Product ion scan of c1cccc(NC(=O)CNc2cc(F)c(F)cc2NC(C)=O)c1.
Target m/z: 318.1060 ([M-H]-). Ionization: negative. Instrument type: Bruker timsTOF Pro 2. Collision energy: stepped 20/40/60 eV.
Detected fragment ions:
                   M/Z    RelativeIntensity %                    Ion
               92.0501                     37                 C6H6N-
              138.0163                      4               C7H2F2N-
              153.0266                     91              C7H3F2N2-
              165.0267                      6              C8H3F2N2-
              166.0343                     22              C8H4F2N2-
              181.0214                      8             C8H3F2N2O-
              181.0584                     34              C9H7F2N2-
              183.0374                    100             C8H5F2N2O-
              225.0484                     89           C10H7F2N2O2-
              276.0954                     17           C14H12F2N3O-
              300.0951                     24           C16H12F2N3O-
              318.1050                     24          C16H14F2N3O2-
